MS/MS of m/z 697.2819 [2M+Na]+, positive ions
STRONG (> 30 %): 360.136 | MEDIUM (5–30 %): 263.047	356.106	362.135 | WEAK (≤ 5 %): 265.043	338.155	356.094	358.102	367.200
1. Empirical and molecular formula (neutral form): C16H23N3O3S
2. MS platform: Bruker timsTOF Pro 2
3. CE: 60 eV
4. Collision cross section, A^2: 253.7
